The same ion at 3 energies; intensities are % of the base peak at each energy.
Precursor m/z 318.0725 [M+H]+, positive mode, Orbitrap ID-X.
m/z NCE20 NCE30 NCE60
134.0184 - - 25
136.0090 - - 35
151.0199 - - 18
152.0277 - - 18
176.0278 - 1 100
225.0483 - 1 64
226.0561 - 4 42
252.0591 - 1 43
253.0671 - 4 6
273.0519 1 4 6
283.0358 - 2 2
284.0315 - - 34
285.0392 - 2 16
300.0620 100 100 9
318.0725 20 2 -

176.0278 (C8H6N3S+) becomes the base peak at high energy, while 300.0620 (C15H14N3S2+) holds that role at low energy.
Q: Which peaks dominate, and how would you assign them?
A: 300.0620 C15H14N3S2+; 285.0392 C14H11N3S2+; 284.0315 C14H10N3S2+; 252.0591 C14H10N3S+; 176.0278 C8H6N3S+; 152.0277 C6H6N3S+; 151.0199 C6H5N3S+; 136.0090 C6H4N2S+
Q: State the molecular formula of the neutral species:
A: C15H15N3OS2
Q: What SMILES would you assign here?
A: CSc1ccc(C(O)CNc2ncnc3ccsc23)cc1
